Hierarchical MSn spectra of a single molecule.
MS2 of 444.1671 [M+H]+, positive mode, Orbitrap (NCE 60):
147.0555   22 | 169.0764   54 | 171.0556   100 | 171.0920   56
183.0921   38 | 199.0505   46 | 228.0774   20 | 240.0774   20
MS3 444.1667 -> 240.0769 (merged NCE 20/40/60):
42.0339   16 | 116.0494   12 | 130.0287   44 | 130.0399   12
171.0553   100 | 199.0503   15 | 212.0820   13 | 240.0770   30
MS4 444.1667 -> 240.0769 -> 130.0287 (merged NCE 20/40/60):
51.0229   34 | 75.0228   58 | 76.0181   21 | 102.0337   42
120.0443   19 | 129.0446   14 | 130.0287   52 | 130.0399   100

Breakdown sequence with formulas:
C24H22N5O4+ -(C11H12N2O2)-> C13H10N3O2+ -(C5H6N2O)-> C8H4NO+
Formula	C24H21N5O4
Class	Benzodiazines
Np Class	Alkaloids; Anthranilic acid alkaloids; Quinazoline alkaloids
Smiles	CC1NC2N(C1=O)c1ccccc1C21CC2C(=O)N(C)C(O1)c1nc3ccccc3c(=O)n12
Name	Cottoquinazoline F
Reported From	Aspergillus fischeri
